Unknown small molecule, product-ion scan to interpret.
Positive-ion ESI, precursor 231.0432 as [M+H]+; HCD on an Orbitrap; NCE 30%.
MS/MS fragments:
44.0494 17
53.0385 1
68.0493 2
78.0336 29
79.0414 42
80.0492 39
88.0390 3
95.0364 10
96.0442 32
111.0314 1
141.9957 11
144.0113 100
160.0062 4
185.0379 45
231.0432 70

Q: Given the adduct [M+H]+, what is the neutral mass? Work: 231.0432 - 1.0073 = 230.0359 Da.
5 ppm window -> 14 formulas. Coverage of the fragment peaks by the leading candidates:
C8H10N2O4S -0.9 ppm, 100%
C6H4F2N6O2 -2.0 ppm, 90%
C7H8FN4O2P -4.2 ppm, 52%
Evidence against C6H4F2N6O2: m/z 44.0494 is matched only by C2H6N+ from C8H10N2O4S.
Given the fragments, C8H10N2O4S is the most plausible formula (-0.9 ppm; RDBE 5).
Interpreting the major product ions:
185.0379 C7H9N2O2S+, loss of formic acid (or H2O + CO) (CH2O2)
144.0113 C5H6NO2S+, loss of C3H5NO2
141.9957 C5H4NO2S+, loss of C3H7NO2
80.0492 C5H6N+, loss of C3H5NO4S
79.0414 C5H5N+, loss of C3H6NO4S
78.0336 C5H4N+, loss of C3H7NO4S
44.0494 C2H6N+, loss of C6H5NO4S
Substructures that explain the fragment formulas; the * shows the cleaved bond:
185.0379 *CN(C)S(=O)(=O)c1cccnc1
144.0113 *S(=O)(=O)c1cccnc1
141.9957 *S(=O)(=O)c1cccnc1
80.0492 *c1cccnc1
Annotation: CN(CC(=O)O)S(=O)(=O)c1cccnc1, C8H10N2O4S
